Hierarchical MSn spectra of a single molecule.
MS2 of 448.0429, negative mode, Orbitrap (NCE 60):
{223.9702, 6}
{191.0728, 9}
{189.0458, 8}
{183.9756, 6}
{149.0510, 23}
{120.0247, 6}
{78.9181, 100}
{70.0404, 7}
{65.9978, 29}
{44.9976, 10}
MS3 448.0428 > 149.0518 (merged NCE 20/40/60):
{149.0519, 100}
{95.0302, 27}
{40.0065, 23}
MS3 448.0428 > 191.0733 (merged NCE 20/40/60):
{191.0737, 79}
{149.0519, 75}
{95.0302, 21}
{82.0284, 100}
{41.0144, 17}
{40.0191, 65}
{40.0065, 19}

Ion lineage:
C18H16BrFN5O3- -(C9H8BrNO3)-> C9H8FN4-
- Which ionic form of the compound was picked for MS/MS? [M+HCOO]-
- Top-ranked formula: C17H15BrFN5O
- Enter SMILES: Cc1ccc(NC(=O)c2nnn(Cc3ccc(F)cc3)c2N)c(Br)c1
